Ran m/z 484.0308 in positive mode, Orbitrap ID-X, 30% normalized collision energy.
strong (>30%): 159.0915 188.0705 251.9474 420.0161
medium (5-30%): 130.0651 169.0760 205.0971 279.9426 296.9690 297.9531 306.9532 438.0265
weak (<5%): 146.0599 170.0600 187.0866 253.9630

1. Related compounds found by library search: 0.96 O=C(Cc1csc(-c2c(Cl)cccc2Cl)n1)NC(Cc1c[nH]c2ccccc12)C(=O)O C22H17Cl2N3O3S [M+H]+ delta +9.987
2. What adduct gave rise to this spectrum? [M+H]+
3. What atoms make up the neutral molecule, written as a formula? C22H18BrN3O3S
4. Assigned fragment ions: 420.0161 C21H15BrN3S+, 279.9426 C11H7BrNOS+, 251.9474 C10H7BrNS+, 188.0705 C11H10NO2+, 159.0915 C10H11N2+
5. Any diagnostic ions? 159.0915 = tryptophan immonium, 130.0651 = indolylmethyl (quinolinium)
6. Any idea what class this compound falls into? Organic acids and derivatives / Carboxylic acids and derivatives
7. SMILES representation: O=C(Cc1csc(-c2cccc(Br)c2)n1)NC(Cc1c[nH]c2ccccc12)C(=O)O
